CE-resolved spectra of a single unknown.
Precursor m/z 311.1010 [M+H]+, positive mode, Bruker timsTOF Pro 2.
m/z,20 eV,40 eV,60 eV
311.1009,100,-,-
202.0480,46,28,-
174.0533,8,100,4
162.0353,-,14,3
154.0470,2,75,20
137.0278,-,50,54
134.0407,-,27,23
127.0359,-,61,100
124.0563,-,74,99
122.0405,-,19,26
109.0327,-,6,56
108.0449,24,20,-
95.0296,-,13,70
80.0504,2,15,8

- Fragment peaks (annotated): 202.0480 C9H7F3NO+, 174.0533 C8H7F3N+, 162.0353 C9H5FNO+, 124.0563 C7H7FN+, 122.0405 C7H5FN+, 109.0327 C6H4FN+, 108.0449 C6H6NO+, 95.0296 C6H4F+
- Give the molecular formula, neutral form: C15H13F3N2O2
- Propose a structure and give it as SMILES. C1CC1c1cc(C(=O)N(CC(F)F)c2ccc(F)cc2)on1
